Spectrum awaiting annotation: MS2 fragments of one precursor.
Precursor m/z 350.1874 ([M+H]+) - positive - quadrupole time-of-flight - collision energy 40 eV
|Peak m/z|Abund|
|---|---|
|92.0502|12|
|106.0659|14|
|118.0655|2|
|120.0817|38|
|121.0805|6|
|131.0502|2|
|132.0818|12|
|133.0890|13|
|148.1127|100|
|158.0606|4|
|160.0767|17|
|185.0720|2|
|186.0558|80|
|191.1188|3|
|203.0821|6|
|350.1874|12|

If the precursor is [M+H]+, then M = 350.1874 - 1.0073 = 349.1801 Da.
Candidates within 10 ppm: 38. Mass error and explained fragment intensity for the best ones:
C18H24FN3O3 -0.1 ppm, 98%
C21H23N3O2 +3.1 ppm, 98%
C16H24ClN7 +5.6 ppm, 98%
C18H27N3O2S -6.5 ppm, 100%
Both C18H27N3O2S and C21H23N3O2 rationalize the MS/MS pattern to the same extent, and the correct formula is C21H23N3O2 (+3.1 ppm, RDBE 12).
Fragment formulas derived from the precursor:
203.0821 C11H11N2O2+, loss of C10H13N
186.0558 C11H8NO2+, loss of C10H16N2
160.0767 C10H10NO+, loss of C11H14N2O
148.1127 C10H14N+, loss of C11H10N2O2
133.0890 C9H11N+, loss of C12H13N2O2
132.0818 C9H10N+, loss of C12H14N2O2
120.0817 C8H10N+, loss of C13H14N2O2
106.0659 C7H8N+, loss of C14H16N2O2
92.0502 C6H6N+, loss of C15H18N2O2
Matched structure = 2-methyl-N-[3-methyl-2-(pyridin-3-yl)butyl]-1-oxo-1,2-dihydroisoquinoline-4-carboxamide, C21H23N3O2, CC(C)C(CNC(=O)c1cn(C)c(=O)c2ccccc12)c1cccnc1
